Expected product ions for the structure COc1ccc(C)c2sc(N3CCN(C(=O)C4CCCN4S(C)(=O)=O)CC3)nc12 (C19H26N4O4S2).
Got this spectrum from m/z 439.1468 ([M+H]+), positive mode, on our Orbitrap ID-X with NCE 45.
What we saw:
MZ = 148.0424 intensity = 100 annotation = C5H10NO2S+
MZ = 70.0649 intensity = 29 annotation = C4H8N+
MZ = 439.1464 intensity = 13 annotation = C19H27N4O4S2+
MZ = 264.1164 intensity = 8 annotation = C13H18N3OS+
MZ = 195.0587 intensity = 3 annotation = C9H11N2OS+
MZ = 194.0508 intensity = 2 annotation = C9H10N2OS+
MZ = 291.1039 intensity = 2
